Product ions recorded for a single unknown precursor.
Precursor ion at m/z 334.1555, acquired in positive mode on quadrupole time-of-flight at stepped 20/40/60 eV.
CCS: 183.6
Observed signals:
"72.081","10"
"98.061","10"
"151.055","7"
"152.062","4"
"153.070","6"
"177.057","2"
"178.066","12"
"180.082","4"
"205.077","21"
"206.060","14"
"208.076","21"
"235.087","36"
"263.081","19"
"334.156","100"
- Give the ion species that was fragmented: [M+H]+
- What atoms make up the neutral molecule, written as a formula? C20H19N3O2
- Resolved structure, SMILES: O=C(Cc1nc2ccc(-c3ccccc3)cc2c(=O)[nH]1)N1CCCC1
- Proposed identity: 2-[2-oxo-2-(pyrrolidin-1-yl)ethyl]-6-phenyl-3,4-dihydroquinazolin-4-one
